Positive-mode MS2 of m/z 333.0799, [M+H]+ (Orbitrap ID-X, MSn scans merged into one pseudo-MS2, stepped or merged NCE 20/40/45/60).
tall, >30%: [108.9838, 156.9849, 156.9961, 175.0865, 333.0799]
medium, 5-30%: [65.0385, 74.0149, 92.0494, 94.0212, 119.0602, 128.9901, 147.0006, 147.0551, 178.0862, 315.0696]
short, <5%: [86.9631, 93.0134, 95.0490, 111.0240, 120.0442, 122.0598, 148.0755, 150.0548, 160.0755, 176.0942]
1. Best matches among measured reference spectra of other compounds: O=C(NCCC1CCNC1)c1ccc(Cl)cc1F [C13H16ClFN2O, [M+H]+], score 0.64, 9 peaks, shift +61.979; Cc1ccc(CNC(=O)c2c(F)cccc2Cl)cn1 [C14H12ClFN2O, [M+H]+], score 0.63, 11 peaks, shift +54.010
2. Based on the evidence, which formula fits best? C17H14ClFN2O2
3. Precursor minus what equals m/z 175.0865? C7H4ClFO
4. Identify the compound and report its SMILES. CCN1C(=O)Cc2cc(NC(=O)c3c(F)cccc3Cl)ccc21
